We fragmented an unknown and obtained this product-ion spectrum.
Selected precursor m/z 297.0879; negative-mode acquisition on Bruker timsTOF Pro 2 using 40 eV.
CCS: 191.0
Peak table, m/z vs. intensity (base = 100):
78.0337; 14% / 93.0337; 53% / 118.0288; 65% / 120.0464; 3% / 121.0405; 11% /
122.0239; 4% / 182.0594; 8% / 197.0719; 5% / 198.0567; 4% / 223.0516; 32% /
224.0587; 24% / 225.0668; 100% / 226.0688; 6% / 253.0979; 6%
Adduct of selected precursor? [M-H]-
State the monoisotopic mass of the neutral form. 298.0954
Annotate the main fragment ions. 225.0668 C13H9N2O2-; 224.0587 C13H8N2O2-; 223.0516 C13H7N2O2-; 118.0288 C7H4NO-; 93.0337 C6H5O-
Mass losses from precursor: C3H6O2 (C3H6O2 (methyl acetate or propionic acid)) to 223.0516
Provide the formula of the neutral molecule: C16H14N2O4
Please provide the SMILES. O=C(NC1CCOc2ccccc21)c1ccc(C(=O)O)nc1
